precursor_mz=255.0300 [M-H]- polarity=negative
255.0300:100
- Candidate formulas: C10H4F4N4 (+0.3 ppm), C14H8O5 (+0.4 ppm), C5H10F2N6S2 (-1.4 ppm), C7H8N6O3S (-2.3 ppm), C8H9N4O4P (+4.4 ppm); 15 CHNOPSFCl formulas within 5 ppm
- Elemental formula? C14H8O5
- Which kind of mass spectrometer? Orbitrap ID-X
- CE: 20% (normalized)
